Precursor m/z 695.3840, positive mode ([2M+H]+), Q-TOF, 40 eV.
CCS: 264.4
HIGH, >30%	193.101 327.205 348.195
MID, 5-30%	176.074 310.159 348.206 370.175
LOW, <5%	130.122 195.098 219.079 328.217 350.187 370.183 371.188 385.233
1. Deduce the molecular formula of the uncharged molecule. C15H29N3O4S
2. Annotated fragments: 348.195 C15H30N3O4S+, 193.101 C7H17N2O2S+, 176.074 C7H14NO2S+
3. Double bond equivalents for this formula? 3
4. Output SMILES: CS(=O)(=O)N1CCC(CNC(=O)NC2CCC(CO)CC2)CC1
5. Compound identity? 3-[(1-methanesulfonylpiperidin-4-yl)methyl]-1-[(1r,4r)-4-(hydroxymethyl)cyclohexyl]urea
